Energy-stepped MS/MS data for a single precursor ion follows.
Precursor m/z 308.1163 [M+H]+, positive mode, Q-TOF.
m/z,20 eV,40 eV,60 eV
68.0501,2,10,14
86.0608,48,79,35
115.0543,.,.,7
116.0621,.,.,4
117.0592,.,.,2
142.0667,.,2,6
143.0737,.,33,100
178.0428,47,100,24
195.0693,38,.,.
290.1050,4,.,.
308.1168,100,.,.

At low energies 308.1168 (C15H19ClN3O2+) dominates the spectrum; 143.0737 (C10H9N+) does so at high energies.
{"fragments": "195.0693 C10H12ClN2+; 178.0428 C10H9ClN+; 143.0737 C10H9N+; 86.0608 C4H8NO+; 68.0501 C4H6N+", "formula": "C15H18ClN3O2", "smiles": "O=C(NCCc1c[nH]c2ccc(Cl)cc12)C1CC(O)CN1"}
